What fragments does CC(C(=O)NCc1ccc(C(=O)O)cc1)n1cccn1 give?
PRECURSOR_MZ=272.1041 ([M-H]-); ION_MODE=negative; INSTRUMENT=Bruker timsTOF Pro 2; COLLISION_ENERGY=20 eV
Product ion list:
138.067 / 50
228.114 / 100
272.104 / 32
